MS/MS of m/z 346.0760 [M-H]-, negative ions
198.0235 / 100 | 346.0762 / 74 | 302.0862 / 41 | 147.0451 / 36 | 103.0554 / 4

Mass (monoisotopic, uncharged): 347.0827. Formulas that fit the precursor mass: C9H19ClFN5O4S (+0.7 ppm), C17H15ClFN3O2 (-1.2 ppm), C17H17NO5S (+1.5 ppm); 87 CHNOPSFCl formulas within 10 ppm. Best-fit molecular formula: C17H17NO5S. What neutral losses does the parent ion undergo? CO2 (carbon dioxide) to 302.0862. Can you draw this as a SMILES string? O=C(O)c1ccccc1CCNS(=O)(=O)c1ccc2c(c1)CCO2. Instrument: Bruker timsTOF Pro 2. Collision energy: 20 eV. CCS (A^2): 171.9.
